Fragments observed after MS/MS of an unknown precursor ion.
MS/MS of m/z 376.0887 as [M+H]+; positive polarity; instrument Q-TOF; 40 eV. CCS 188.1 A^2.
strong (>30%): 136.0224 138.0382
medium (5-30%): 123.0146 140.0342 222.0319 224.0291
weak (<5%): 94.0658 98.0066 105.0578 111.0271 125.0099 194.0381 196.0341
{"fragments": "222.0319 C11H9ClNO2+, 138.0382 C7H8NS+, 136.0224 C7H6NS+, 123.0146 C6H5NS+, 98.0066 C4H4NS+", "formula": "C18H18ClN3O2S", "rdbe": "11", "groups": "amide, lactam, benzene ring, thiazole, aryl chloride", "smiles": "O=C(NC(c1nccs1)C1CC1)c1cc(N2CCCC2=O)ccc1Cl", "name": "2-chloro-N-[cyclopropyl(1,3-thiazol-2-yl)methyl]-5-(2-oxopyrrolidin-1-yl)benzamide"}
